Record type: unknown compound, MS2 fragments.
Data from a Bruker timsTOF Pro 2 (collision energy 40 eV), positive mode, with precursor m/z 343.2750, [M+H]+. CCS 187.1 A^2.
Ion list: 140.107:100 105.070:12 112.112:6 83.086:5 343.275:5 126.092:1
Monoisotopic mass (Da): 342.2671. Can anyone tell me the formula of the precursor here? C22H35N2O+. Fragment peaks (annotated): 140.107 C8H14NO+; 112.112 C7H14N+; 105.070 C8H9+; 83.086 C6H11+. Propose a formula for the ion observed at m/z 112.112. C7H14N+. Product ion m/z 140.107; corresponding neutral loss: C14H21N. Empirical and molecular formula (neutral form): C22H34N2O. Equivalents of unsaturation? 7. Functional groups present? amide, tertiary amine, benzene ring, piperidine. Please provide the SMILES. C1CCCCC1(CNC(=O)C1CCN(C)C(C)C1)c1cccc(C)c1. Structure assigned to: (2S,4S)-1,2-dimethyl-N-{[1-(3-methylphenyl)cyclohexyl]methyl}piperidine-4-carboxamide.
